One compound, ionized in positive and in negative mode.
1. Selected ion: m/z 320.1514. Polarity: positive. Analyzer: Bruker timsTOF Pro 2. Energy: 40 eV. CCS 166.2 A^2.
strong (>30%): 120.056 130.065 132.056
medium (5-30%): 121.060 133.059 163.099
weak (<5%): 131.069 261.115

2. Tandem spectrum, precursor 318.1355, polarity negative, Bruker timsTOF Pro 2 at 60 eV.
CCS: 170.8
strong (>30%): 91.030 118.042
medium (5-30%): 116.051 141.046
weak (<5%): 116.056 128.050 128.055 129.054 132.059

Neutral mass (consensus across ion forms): 319.1441 from 320.1514 as [M+H]+; 319.1428 from 318.1355 as [M-H]-
FORMULA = C18H17N5O
FRAGMENTS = from the [M-H]- precursor, 141.046 C9H5N2-, 128.050 C9H6N-, 118.042 C6H4N3-, 116.051 C8H6N-
SMILES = c1ccc2nnc(CN(C)C(=O)Cc3c[nH]c4ccccc34)n2c1
